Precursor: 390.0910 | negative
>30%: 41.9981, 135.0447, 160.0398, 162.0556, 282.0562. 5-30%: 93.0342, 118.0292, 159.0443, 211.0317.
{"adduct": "[M-H]-", "neutral_mass": "391.0987", "formula": "C20H19ClFNO4", "fragments": "160.0398 C9H6NO2-; 135.0447 C8H7O2-; 41.9981 CNO-", "diagnostic_ions": "41.9981 = cyanate", "groups": "amide; ketone; alcohol; benzene ring; aryl fluoride; aryl chloride", "name": "Tonabersat", "smiles": "CC(=O)c1ccc2c(c1)C(NC(=O)c1ccc(F)c(Cl)c1)C(O)C(C)(C)O2", "instrument": "Orbitrap ID-X", "collision_energy": "NCE 60"}
